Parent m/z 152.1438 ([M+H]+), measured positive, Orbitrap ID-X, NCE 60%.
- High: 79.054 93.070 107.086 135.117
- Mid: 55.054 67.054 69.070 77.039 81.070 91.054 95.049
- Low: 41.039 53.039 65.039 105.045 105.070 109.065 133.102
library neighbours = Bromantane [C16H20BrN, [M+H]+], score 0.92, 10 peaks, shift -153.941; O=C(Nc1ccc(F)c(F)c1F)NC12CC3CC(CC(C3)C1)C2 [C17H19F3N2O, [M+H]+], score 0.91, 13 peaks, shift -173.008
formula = C10H17N
fragments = 135.117 C10H15+, 107.086 C8H11+, 105.070 C8H9+, 93.070 C7H9+, 91.054 C7H7+, 81.070 C6H9+, 79.054 C6H7+, 77.039 C6H5+
smiles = NC12CC3CC(CC(C3)C1)C2
name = amantadine
